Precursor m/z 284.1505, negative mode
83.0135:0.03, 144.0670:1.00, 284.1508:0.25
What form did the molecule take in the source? [M-H]-. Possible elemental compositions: C14H23NO5 (+0.5 ppm), C15H19N5O (-4.2 ppm), C12H22F3NO3 (+9.1 ppm), C10H19N7O3 (+10.0 ppm); 15 CHNOPSFCl formulas within 10 ppm. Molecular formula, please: C14H23NO5. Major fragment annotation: 144.0670 C6H10NO3-. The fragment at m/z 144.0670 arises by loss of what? C8H12O2. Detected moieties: carboxylic acid; amide; morpholine. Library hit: 2-{4-[3-(5-methyloxolan-2-yl)propanoyl]morpholin-3-yl}acetic acid. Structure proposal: CC1CCC(CCC(=O)N2CCOCC2CC(=O)O)O1. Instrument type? Bruker timsTOF Pro 2. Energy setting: 20/40/60 eV combined. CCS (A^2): 170.9.
